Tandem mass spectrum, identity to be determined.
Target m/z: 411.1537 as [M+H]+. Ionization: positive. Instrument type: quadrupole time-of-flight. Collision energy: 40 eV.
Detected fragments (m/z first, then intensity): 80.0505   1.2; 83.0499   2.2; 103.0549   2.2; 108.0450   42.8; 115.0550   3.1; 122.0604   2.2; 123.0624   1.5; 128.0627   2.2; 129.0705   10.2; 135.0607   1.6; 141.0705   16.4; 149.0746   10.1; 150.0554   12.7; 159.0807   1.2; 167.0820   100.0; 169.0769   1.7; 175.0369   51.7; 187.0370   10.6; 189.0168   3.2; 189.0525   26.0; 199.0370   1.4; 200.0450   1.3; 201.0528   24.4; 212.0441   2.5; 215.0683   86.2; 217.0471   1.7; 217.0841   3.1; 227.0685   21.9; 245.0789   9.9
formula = C20H21F3N2O4
smiles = O=C(CCc1ccc(=O)[nH]c1)NC1(c2cccc(OC(F)(F)F)c2)CCOCC1
name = 3-(6-oxo-1,6-dihydropyridin-3-yl)-N-{4-[3-(trifluoromethoxy)phenyl]oxan-4-yl}propanamide
